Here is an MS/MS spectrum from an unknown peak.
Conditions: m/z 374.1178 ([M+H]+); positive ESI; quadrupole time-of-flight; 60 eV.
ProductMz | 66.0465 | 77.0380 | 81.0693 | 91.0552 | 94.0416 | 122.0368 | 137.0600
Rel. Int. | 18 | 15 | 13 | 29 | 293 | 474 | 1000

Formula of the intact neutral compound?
C18H19N3O4S
Structural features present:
phenol; methoxy; tertiary amine; benzene ring; morpholine; thiophene
Predicted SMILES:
COc1ccc(CN2CCOCC2c2nc(-c3cccs3)no2)cc1O
